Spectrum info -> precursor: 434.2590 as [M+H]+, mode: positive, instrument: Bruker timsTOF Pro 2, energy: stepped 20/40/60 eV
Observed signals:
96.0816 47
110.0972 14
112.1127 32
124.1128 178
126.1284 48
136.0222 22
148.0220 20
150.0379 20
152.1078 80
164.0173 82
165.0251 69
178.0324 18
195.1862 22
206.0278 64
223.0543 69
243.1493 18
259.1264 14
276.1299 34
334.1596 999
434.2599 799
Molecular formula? C22H35N5O2S. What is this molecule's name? 2-{[2-(2-{4-methyl-4-[(4-methylpiperazin-1-yl)methyl]piperidin-1-yl}acetamido)phenyl]sulfanyl}acetamide. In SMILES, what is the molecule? CN1CCN(CC2(C)CCN(CC(=O)Nc3ccccc3SCC(N)=O)CC2)CC1.
